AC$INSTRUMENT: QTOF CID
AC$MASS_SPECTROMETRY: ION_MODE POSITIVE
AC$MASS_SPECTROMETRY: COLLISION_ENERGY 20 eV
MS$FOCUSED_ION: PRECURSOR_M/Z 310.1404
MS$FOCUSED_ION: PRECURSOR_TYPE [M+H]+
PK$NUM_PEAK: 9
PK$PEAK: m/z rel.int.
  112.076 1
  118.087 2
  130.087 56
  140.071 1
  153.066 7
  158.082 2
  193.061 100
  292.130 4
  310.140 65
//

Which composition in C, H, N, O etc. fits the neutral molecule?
C14H19N3O5
What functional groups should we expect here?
ester, amide, alcohol, methoxy, tertiary amine, pyridine, piperidine
Identified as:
methyl 6-{2-[(3R,5S)-3,5-dihydroxypiperidin-1-yl]acetamido}pyridine-2-carboxylate
Give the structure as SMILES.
COC(=O)c1cccc(NC(=O)CN2CC(O)CC(O)C2)n1
